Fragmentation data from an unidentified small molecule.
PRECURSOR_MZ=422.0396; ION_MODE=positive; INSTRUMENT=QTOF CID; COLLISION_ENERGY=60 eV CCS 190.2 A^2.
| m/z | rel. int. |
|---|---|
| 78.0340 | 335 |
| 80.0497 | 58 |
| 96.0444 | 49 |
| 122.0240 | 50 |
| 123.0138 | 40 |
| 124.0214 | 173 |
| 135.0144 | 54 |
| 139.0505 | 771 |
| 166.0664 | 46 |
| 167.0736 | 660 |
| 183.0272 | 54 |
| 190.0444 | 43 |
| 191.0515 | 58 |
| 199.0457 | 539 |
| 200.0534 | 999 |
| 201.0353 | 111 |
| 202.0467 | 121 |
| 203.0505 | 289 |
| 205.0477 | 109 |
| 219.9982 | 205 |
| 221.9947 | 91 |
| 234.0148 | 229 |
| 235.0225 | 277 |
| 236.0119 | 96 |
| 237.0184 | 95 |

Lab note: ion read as [M+H]+, so M = 422.0396 - 1.0073 = 421.0323 Da.
10 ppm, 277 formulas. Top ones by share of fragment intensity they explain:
C17H8N7O5P -0.3 ppm, 100%
C18H16ClN3O3S2 +0.4 ppm, 100%
C18H8ClN7O4 -0.7 ppm, 100%
C18H16ClN3O3S2 and C17H8N7O5P tie on the fragments. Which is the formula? C18H16ClN3O3S2 (+0.4 ppm, RDBE 12).
Explained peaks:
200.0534 C12H10NS+, loss of C6H7ClN2O3S
183.0272 C12H7S+, loss of C6H10ClN3O3S
124.0214 C6H6NS+, loss of C12H11ClN2O3S
80.0497 C5H6N+, loss of C13H11ClN2O3S2
78.0340 C5H4N+, loss of C13H13ClN2O3S2
Pieces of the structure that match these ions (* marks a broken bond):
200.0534 *Nc1ccccc1Sc1ccc(*)cc1
183.0272 *c1ccc(Sc2ccccc2*)cc1
124.0214 *Nc1ccccc1S*
80.0497 *c1cc(*)n(C)c1
Annotation: Cn1cc(S(=O)(=O)Nc2ccccc2Sc2ccc(Cl)cc2)cc1C(N)=O, C18H16ClN3O3S2
